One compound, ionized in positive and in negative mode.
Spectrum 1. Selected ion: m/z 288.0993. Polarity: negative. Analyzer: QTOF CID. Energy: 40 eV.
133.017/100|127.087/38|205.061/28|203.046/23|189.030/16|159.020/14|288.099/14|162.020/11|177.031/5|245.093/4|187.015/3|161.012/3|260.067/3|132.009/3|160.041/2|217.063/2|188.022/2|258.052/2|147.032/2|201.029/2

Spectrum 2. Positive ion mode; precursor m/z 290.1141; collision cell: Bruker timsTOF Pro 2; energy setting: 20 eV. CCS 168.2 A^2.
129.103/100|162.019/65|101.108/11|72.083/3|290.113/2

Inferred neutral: 289.1066 from 288.0993 as [M-H]-; 289.1068 from 290.1141 as [M+H]+
{"formula": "C14H15N3O4", "fragments": "from the [M-H]- precursor, 205.061 C10H9N2O3-, 203.046 C10H7N2O3-, 189.030 C9H5N2O3-, 133.017 C7H3NO2-, 127.087 C6H11N2O-", "name": "N-ethyl-2-oxo-N-(2-oxopyrrolidin-3-yl)-2,3-dihydro-1,3-benzoxazole-5-carboxamide", "smiles": "CCN(C(=O)c1ccc2oc(=O)[nH]c2c1)C1CCNC1=O"}
